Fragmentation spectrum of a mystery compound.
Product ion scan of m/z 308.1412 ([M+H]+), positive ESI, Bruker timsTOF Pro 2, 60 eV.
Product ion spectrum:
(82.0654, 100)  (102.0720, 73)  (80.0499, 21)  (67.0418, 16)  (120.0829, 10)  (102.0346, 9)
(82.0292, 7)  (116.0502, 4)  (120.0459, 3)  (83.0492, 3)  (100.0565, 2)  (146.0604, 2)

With [M+H]+ as the ion type, we get M = 308.1412 - 1.0073 = 307.1339.
Taking C15H18FN3O3 from the 31 candidates at 10 ppm (+2.3 ppm error, RDBE 8).
Which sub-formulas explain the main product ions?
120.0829 C5H11FNO+, loss of C10H8N2O2
116.0502 C5H7FNO+, loss of C10H12N2O2
102.0720 C5H9FN+, loss of C10H10N2O3
102.0346 C4H5FNO+, loss of C11H14N2O2
82.0654 C5H8N+, loss of C10H11FN2O3
82.0292 C4H4NO+, loss of C11H15FN2O2
80.0499 C5H6N+, loss of C10H13FN2O3
67.0418 C4H5N+, loss of C11H14FN2O3
Solution: N-[2-(4-cyanophenoxy)ethyl]-4-fluoro-2-(hydroxymethyl)pyrrolidine-1-carboxamide (C15H18FN3O3), SMILES N#Cc1ccc(OCCNC(=O)N2CC(F)CC2CO)cc1.
